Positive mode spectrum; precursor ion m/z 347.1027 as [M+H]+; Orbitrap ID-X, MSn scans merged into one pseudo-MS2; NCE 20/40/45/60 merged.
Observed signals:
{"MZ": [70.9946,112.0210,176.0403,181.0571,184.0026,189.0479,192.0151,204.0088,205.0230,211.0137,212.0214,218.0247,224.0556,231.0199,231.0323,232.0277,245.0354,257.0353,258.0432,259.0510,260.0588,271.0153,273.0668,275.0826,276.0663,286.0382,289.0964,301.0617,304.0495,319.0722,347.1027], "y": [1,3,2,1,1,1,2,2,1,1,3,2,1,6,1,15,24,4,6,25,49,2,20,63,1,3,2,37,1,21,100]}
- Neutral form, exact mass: 346.0963
- The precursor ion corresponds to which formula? C15H18F3N2O2S+
- Give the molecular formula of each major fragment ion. 319.0722 C13H14F3N2O2S+, 301.0617 C13H12F3N2OS+, 275.0826 C12H14F3N2S+, 273.0668 C12H12F3N2S+, 260.0588 C11H11F3N2S+, 259.0510 C11H10F3N2S+, 245.0354 C10H8F3N2S+, 232.0277 C9H7F3N2S+
- Peak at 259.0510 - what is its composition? C11H10F3N2S+
- Which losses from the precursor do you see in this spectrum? C2H4 (ethylene) to 319.0722, C2H6O (ethanol) to 301.0617
- Composition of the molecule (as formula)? C15H17F3N2O2S
- What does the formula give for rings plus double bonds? 7
- Identify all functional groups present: ester; pyridine; thiophene; trifluoromethyl
- Which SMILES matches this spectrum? CC(C)(C)c1cc(C(F)(F)F)c2c(N)c(C(=O)OCC)sc2n1
